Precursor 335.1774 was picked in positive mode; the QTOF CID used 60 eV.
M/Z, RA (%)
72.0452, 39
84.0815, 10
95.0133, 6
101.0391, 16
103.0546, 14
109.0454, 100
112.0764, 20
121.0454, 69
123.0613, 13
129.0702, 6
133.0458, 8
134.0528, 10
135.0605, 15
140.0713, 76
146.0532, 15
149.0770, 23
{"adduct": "[M+H]+", "formula": "C18H23FN2O3", "smiles": "CN(C)C(=O)C1CC1C(=O)NC1(c2ccc(F)cc2)CCOCC1"}
